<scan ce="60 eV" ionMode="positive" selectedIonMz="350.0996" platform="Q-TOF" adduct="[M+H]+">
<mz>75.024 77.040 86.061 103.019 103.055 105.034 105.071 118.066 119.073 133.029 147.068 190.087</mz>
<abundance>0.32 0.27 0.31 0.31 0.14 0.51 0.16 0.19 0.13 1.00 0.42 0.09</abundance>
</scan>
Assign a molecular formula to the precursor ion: C16H20N3O2S2+
Exercise: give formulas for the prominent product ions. 147.068 C9H9NO+, 133.029 C8H5O2+, 105.034 C7H5O+, 86.061 C4H8NO+, 75.024 C6H3+
Note: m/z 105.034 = C7H5O+
Characteristic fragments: 105.034 = benzoyl, 77.040 = phenyl
Molecular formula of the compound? C16H19N3O2S2
Structural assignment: c1c(C(=O)Nc2nc(C)c(SC)s2)cccc1C(=O)N(C)CC
